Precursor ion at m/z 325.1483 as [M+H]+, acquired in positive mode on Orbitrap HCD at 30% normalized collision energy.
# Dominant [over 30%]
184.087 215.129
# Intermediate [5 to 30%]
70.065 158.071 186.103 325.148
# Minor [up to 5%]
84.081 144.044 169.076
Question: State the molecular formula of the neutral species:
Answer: C18H20N4S
Question: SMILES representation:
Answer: N#Cc1ncccc1N1CCC(N2CCc3sccc3C2)CC1
